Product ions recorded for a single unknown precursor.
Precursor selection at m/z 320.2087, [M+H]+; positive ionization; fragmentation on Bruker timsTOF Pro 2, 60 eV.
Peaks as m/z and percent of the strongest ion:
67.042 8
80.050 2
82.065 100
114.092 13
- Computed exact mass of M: 319.2008
- Write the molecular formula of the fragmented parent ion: C16H26N5O2+
- Identify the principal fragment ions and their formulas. 114.092 C6H12NO+, 82.065 C5H8N+, 67.042 C4H5N+
- The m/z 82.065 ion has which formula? C5H8N+
- To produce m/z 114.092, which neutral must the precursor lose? C10H14N4O
- Proposed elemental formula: C16H25N5O2
- Double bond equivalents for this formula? 7
- Functional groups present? amide, methoxy, tertiary amine, pyrrolidine
- Resolved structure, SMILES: COC1CC(C(=O)N2CCCN(c3cccnn3)CC2)N(C)C1
